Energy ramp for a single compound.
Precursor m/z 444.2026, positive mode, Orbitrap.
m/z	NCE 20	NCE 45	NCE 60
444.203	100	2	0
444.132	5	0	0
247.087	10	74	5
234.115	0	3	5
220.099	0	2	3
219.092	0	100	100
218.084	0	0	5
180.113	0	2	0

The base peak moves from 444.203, C25H26N5O3+, at the lowest energy to 219.092, C15H11N2+, at the highest.
Anyone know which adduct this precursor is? [M+H]+
Top-ranked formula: C25H25N5O3
Structural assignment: Cc1ccc2nc(-c3cccnc3)cc(C(=O)N3CCCC3CC3(C)NC(=O)NC3=O)c2c1
